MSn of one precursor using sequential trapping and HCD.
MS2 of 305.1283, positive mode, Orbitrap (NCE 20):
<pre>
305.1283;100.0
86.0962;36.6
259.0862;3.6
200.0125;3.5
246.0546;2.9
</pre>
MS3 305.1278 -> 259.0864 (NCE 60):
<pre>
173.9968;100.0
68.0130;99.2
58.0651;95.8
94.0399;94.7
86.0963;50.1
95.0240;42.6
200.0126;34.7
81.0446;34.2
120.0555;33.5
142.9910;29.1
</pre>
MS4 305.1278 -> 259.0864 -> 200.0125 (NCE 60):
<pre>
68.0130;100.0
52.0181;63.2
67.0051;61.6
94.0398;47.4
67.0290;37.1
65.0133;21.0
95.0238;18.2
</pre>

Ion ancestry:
C11H21N4O4S+ -(C2H6O)-> C9H15N4O3S+ -(C3H9N)-> C6H6N3O3S+
Anyone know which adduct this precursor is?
[M+H]+
Best-fit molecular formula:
C11H20N4O4S
Q: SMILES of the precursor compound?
CCOC(=O)c1cn[nH]c1S(=O)(=O)NCCN(C)CC
